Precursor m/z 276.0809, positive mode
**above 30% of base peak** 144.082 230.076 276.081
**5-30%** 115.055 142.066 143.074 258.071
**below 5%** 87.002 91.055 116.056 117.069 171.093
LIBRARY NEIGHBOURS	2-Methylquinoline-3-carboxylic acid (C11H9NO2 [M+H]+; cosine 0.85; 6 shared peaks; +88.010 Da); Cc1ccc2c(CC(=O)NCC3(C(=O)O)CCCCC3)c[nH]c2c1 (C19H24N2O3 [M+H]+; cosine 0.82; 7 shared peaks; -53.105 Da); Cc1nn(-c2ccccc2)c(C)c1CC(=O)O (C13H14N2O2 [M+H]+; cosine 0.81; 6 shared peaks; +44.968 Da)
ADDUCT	[M+H]+
NEUTRAL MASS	275.0728
FORMULA	C13H13N3O2S
DIAGNOSTIC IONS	91.055 = benzyl/tropylium
SMILES	O=C(O)CSc1nc(-c2ccc3c(c2)CCC3)n[nH]1
NAME	2-{[3-(2,3-dihydro-1H-inden-5-yl)-1H-1,2,4-triazol-5-yl]sulfanyl}acetic acid
INSTRUMENT	Bruker timsTOF Pro 2
COLLISION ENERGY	stepped 20/40/60 eV
CCS	163.9
